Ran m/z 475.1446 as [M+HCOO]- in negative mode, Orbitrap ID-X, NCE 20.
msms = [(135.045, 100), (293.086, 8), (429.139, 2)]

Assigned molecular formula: C19H26O11. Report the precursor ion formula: C20H27O13-. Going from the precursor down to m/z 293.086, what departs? C9H10O4. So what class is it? Organic oxygen compounds > Organooxygen compounds > Carbohydrates and carbohydrate conjugates. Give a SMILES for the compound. CC(=O)c1ccc(OC2OC(COC3OCC(O)C(O)C3O)C(O)C(O)C2O)cc1. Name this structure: Bungeiside C. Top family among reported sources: Asteraceae.
